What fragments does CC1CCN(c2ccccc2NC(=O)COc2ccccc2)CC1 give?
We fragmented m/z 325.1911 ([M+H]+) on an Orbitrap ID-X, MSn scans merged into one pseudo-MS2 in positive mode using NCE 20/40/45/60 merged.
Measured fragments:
```
79.0540 , 4
95.0489 , 4
98.0961 , 5
107.0488 , 6
119.0601 , 5
130.0649 , 5
133.0757 , 4
144.0679 , 4
147.0913 , 7
157.0758 , 10
161.1070 , 5
171.0915 , 6
187.1226 , 4
189.1018 , 5
189.1383 , 14
203.1175 , 4
203.1540 , 5
213.1385 , 46
214.1461 , 7
325.1910 , 100
```
